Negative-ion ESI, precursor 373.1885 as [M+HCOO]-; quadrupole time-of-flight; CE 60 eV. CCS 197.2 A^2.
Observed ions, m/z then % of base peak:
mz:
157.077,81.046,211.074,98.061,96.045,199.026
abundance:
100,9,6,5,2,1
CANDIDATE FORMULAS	C18H24N4O2 (+1.1 ppm), C13H27F3N4S (-1.7 ppm), C13H25ClN8 (+3.7 ppm), C12H26F2N4O4 (-5.8 ppm); 31 CHNOPSFCl formulas within 10 ppm
FORMULA	C18H24N4O2
SMILES	Cc1nccn1-c1ccc(C(C)NC(=O)NCC(O)C2CC2)cc1
NAME	3-(2-cyclopropyl-2-hydroxyethyl)-1-{1-[4-(2-methyl-1H-imidazol-1-yl)phenyl]ethyl}urea
